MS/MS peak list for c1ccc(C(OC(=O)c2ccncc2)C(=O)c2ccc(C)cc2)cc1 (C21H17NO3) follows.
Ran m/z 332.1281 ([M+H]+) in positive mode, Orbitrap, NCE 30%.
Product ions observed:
         #  ProductMz   Int. (%) assignment
-------------------------------------------
         1   332.1287         19 C21H18NO3+
         2   209.0964          8   C15H13O+
         3   181.1014         28    C14H13+
         4   133.0647          8     C9H9O+
         5   124.0392        100   C6H6NO2+
